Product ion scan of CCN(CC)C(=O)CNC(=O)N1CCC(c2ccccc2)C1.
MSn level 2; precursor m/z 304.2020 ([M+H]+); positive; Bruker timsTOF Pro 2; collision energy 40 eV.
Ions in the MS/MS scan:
# mid-size peaks [5 to 30%]
174.092 [C11H12NO+]; 157.097 [C7H13N2O2+]; 148.113 [C10H14N+]; 129.067 [C5H9N2O2+]; 105.034; 91.055 [C7H7+]; 74.097 [C4H12N+]
# big peaks [over 30%]
131.086 [C10H11+]
Collision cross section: 179.8
